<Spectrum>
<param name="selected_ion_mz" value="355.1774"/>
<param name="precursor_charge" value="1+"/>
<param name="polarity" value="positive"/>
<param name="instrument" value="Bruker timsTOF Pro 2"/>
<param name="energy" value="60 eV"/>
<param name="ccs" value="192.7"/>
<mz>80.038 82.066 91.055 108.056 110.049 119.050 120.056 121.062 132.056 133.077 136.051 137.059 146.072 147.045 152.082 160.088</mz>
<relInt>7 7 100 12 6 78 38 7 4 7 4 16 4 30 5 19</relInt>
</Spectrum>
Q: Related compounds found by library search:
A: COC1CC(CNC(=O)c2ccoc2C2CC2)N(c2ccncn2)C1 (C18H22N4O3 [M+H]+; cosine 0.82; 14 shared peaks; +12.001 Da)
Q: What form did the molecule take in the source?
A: [M+H]+
Q: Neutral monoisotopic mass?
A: 354.1692
Q: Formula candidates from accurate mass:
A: C19H22N4O3 (+2.6 ppm), C16H28F2O4S (+7.0 ppm), C19H25ClF2N2 (+7.6 ppm); 50 CHNOPSFCl formulas within 10 ppm
Q: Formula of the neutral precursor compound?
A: C19H22N4O3
Q: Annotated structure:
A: COC1CC(CNC(=O)c2ccc3c(c2)COC3)N(c2ccncn2)C1
